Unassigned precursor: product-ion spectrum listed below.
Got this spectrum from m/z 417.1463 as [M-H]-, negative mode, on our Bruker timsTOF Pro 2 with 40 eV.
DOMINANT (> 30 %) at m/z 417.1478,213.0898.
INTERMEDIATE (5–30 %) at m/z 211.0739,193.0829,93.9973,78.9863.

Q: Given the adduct [M-H]-, what is the neutral mass? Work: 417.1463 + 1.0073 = 418.1536 Da.
Candidates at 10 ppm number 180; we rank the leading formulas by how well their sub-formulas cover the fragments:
C17H22N8O3S 0.0 ppm, 100%
C13H27FN4O8S +0.5 ppm, 100%
C19H25F3N2O3S -0.5 ppm, 100%
C14H31N2O8PS -0.7 ppm, 100%
In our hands C19H25F3N2O3S and C17H22N8O3S covered the product ions equally; we went with C19H25F3N2O3S (-0.5 ppm, RDBE 7).
Which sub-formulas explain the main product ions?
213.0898 C12H12F3-, loss of C7H12N2O3S
211.0739 C12H10F3-, loss of C7H14N2O3S
193.0829 C12H11F2-, loss of C7H13FN2O3S
93.9973 CH4NO2S-, loss of C18H20F3NO
78.9863 CH3O2S-, loss of C18H21F3N2O
Each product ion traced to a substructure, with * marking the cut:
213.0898 *C1(c2cccc(C(F)(F)F)c2)CCCC1
211.0739 *C1(c2cccc(C(F)(F)F)c2)CCCC1
93.9973 *NS(C)(=O)=O
78.9863 *S(C)(=O)=O
The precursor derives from N-(1-{1-[3-(trifluoromethyl)phenyl]cyclopentanecarbonyl}piperidin-3-yl)methanesulfonamide (C19H25F3N2O3S), SMILES CS(=O)(=O)NC1CCCN(C(=O)C2(c3cccc(C(F)(F)F)c3)CCCC2)C1.
